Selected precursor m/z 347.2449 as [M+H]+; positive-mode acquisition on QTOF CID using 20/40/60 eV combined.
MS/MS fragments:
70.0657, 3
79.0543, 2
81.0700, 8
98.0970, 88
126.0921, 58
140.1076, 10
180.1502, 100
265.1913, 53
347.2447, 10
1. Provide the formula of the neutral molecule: C19H30N4O2
2. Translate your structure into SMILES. CC(=O)NC(C(=O)N1CCCCC1Cn1cc(C)cn1)C1CCCC1
